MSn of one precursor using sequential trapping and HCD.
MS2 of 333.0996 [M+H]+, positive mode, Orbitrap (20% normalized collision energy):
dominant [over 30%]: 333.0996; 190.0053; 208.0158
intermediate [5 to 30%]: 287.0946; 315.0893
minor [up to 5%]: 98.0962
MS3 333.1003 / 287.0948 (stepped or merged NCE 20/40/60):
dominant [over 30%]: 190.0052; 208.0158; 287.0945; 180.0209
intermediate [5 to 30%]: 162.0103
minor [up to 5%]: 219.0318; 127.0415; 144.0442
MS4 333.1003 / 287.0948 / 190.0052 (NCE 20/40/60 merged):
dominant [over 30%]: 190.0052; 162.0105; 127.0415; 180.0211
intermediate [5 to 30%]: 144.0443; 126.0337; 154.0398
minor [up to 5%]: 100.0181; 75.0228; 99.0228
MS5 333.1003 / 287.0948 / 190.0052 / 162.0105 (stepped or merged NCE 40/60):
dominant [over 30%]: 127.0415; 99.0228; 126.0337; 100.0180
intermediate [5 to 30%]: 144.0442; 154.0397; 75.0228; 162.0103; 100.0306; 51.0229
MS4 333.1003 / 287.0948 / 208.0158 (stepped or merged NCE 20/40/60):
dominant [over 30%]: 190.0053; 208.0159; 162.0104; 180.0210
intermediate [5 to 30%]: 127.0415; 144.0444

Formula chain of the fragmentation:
C17H18ClN2O3+, minus CH2O2 gives C16H16ClN2O+, minus C6H11N gives C10H5ClNO+, minus CO gives C9H5ClN+
{"formula": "C17H17ClN2O3", "smiles": "CC1(C(=O)O)CCCN(C(=O)c2ccc(Cl)c3cccnc23)C1", "name": "1-(5-chloroquinoline-8-carbonyl)-3-methylpiperidine-3-carboxylic acid"}
